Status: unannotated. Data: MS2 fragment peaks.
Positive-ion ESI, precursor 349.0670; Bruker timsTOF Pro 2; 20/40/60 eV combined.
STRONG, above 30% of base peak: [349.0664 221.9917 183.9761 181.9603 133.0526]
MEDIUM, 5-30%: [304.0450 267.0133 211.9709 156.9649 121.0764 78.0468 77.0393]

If [M+H]+ is correct, the neutral compound is 349.0670 - 1.0073 = 348.0597 Da.
Allowing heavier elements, C15H17BrN4O fits at +3.3 ppm (RDBE 9).
Fragment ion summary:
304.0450 C14H15BrN3+, loss of formamide (or NH3 + CO) (CH3NO)
267.0133 C11H12BrN2O+, loss of C4H6N2
221.9917 C10H9BrN+, loss of C5H9N3O
211.9709 C8H7BrNO+, loss of C7H11N3
183.9761 C7H7BrN+, loss of C8H11N3O
181.9603 C7H5BrN+, loss of C8H13N3O
156.9649 C6H6Br+, loss of C9H12N4O
121.0764 C7H9N2+, loss of C8H9BrN2O
78.0468 C6H6+, loss of C9H12BrN4O
Formula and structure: C15H17BrN4O; Cc1cnn(C2CN(C(C(N)=O)c3ccc(Br)cc3)C2)c1
